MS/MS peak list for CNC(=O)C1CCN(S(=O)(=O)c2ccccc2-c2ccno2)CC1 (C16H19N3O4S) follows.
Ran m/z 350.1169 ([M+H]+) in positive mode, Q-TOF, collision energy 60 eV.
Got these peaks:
high (over 30%)	89.039	116.050 [C8H6N+]	153.001 [C7H5O2S+]	82.066 [C5H8N+]
mid (5 to 30%)	109.011	130.029	97.011 [C5H5S+]	135.998
Ion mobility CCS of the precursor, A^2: 172.5
